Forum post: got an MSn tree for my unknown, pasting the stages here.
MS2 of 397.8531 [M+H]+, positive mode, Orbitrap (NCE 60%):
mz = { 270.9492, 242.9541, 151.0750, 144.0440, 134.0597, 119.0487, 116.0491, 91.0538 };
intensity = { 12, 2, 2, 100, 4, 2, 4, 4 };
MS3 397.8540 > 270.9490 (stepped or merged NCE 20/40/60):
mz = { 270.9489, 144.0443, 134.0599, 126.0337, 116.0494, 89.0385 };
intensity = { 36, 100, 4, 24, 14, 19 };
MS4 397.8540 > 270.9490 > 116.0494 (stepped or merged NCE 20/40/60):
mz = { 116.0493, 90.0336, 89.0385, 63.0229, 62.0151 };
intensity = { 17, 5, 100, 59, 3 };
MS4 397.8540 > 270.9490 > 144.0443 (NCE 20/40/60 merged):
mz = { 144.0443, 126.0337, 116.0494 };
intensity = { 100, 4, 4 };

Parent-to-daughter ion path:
C9H6I2NO+ -(I)-> C9H6INO+ -(CIO)-> C8H6N+
C9H6I2NO+ -(I)-> C9H6INO+ -(I)-> C9H6NO+
FORMULA: C9H5I2NO
CLASS: Organoheterocyclic compounds > Quinolines and derivatives > Haloquinolines
SMILES: Oc1c(I)cc(I)c2cccnc12
NAME: iodoquinol
